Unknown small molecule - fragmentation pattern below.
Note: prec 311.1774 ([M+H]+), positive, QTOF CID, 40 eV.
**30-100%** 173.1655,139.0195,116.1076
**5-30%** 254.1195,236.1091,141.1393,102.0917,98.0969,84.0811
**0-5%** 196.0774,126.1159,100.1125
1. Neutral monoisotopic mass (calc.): 310.1693
2. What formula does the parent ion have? C16H24FN2O3+
3. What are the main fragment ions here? 173.1655 C9H21N2O+; 139.0195 C7H4FO2+; 116.1076 C6H14NO+
4. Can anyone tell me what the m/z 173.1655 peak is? C9H21N2O+
5. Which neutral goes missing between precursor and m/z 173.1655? C7H3FO2
6. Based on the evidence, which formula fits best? C16H23FN2O3
7. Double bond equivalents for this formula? 6
8. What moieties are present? amide; phenol; methoxy; tertiary amine; benzene ring; piperazine; aryl fluoride
9. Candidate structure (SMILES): COCCN1C(C)CN(C(=O)c2c(O)cccc2F)CC1C
10. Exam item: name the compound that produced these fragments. 3-fluoro-2-[4-(2-methoxyethyl)-3,5-dimethylpiperazine-1-carbonyl]phenol
